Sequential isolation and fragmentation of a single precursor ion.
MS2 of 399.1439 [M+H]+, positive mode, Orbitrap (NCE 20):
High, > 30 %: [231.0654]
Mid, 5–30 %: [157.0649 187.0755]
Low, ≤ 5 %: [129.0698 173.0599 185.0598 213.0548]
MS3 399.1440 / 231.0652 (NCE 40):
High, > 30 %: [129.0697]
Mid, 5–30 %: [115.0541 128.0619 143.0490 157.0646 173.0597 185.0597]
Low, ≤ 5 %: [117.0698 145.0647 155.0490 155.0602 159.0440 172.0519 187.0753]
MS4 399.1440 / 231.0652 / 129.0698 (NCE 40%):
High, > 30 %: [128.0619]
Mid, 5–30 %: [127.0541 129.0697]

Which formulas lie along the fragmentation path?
C22H23O7+, minus C9H12O3 gives C13H11O4+, minus C3H2O4 gives C10H9+
- What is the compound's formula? C22H22O7
- Inferred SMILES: COc1cc(C2c3cc4c(cc3CC3COC(=O)C32)OCO4)cc(OC)c1OC
- Name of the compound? Deoxypodophyllotoxin
- Which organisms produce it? Anthriscus sylvestris, Podophyllum peltatum, Sinopodophyllum hexandrum and 25 more
